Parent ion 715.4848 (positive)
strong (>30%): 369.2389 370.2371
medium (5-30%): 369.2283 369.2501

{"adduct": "[2M+Na]+", "formula": "C18H30N6O", "precursor_ion": "C36H60N12NaO2+", "instrument": "Bruker timsTOF Pro 2", "collision_energy": "20 eV", "ccs": "268.2"}
